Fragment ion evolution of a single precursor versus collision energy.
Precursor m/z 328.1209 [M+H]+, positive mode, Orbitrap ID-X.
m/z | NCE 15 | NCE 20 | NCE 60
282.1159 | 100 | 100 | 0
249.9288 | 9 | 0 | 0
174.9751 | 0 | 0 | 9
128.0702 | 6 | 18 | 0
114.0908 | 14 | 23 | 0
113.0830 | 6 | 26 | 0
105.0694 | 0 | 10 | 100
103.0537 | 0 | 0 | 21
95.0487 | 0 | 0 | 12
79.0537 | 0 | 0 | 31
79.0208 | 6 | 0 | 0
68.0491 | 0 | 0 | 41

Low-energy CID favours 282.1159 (C14H20NO3S+), whereas high-energy CID favours 105.0694 (C8H9+).
Q: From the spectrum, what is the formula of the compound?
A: C15H21NO5S
Q: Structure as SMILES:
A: CCc1ccccc1S(=O)(=O)NC(CC1CCOC1)C(=O)O
